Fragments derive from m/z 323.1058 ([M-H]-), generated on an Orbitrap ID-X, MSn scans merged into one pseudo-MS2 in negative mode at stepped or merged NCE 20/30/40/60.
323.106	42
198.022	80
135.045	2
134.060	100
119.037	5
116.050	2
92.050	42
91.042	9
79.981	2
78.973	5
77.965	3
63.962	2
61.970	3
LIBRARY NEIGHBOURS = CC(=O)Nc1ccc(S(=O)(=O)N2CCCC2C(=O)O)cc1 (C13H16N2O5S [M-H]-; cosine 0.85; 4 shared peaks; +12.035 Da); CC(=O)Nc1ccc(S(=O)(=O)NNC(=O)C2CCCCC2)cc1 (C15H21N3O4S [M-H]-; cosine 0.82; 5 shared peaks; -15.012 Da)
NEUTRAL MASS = 324.1144
CANDIDATE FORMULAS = C8H15ClF2N10 (-2.2 ppm), C10H18ClF5N4 (-2.9 ppm), C15H20N2O4S (-4.0 ppm), C9H19F3N2O7 (-4.2 ppm); 31 CHNOPSFCl formulas within 5 ppm
FORMULA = C15H20N2O4S
FRAGMENTS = 198.022 C8H8NO3S-; 92.050 C6H6N-; 91.042 C6H5N-; 78.973 HNO2S-; 77.965 NO2S-
CLASS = Carbonyl compounds
SMILES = CC(=O)c1ccc(S(=O)(=O)NC(=O)NC2CCCCC2)cc1
NAME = acetohexamide
